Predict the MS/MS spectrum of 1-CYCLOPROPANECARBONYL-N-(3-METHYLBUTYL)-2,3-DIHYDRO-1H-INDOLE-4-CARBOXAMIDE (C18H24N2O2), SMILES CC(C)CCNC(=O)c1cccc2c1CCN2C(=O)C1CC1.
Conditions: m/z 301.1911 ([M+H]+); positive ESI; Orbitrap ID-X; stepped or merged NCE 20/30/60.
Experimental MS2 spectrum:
>30%:
301.191 [C18H25N2O2+], 188.107 [C12H14NO+], 120.081 [C8H10N+]
5-30%:
69.033 [C4H5O+], 233.165 [C14H21N2O+], 118.065 [C8H8N+], 146.060 [C9H8NO+], 214.086 [C13H12NO2+], 41.038 [C3H5+], 259.144 [C15H19N2O2+], 160.112 [C11H14N+]
<5%:
189.066 [C10H9N2O2+], 43.054 [C3H7+], 71.085 [C5H11+]
